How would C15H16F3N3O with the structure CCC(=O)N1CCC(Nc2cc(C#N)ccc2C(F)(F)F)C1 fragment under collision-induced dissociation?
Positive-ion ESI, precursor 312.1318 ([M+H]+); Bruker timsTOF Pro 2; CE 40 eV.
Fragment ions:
(239.079, 0.02) (236.100, 0.10) (219.073, 0.03) (216.094, 0.06) (211.048, 0.02) (208.069, 0.29) (191.043, 0.05) (188.063, 1.00) (168.056, 0.03) (161.051, 0.04)
(160.043, 0.05) (70.065, 0.43) (68.050, 0.02)
Collision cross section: 172.0
